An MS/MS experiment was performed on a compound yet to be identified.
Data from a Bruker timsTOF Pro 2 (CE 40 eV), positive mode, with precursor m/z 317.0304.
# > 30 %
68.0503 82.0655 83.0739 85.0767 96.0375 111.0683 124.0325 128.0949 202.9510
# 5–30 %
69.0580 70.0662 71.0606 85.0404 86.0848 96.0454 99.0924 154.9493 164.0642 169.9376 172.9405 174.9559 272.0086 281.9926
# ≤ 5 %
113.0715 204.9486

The [M+H]+ assignment implies a neutral mass of 317.0304 - 1.0073 = 316.0231 Da.
Elemental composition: C12H14BrFN2O2, +2.7 ppm, RDBE 6.
The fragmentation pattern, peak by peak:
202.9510 C7H5BrFO+, loss of C5H10N2O
128.0949 C6H12N2O+, loss of C6H3BrFO
124.0325 C7H5FO+, loss of C5H10BrN2O
111.0683 C6H9NO+, loss of C6H6BrFNO
96.0375 C6H5F+, loss of C6H10BrN2O2
85.0767 C4H9N2+, loss of C8H6BrFO2
83.0739 C5H9N+, loss of C7H6BrFNO2
82.0655 C5H8N+, loss of C7H7BrFNO2
68.0503 C4H6N+, loss of C8H9BrFNO2
Taken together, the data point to NC1CCN(C(=O)COc2ccc(Br)cc2F)C1 (C12H14BrFN2O2).
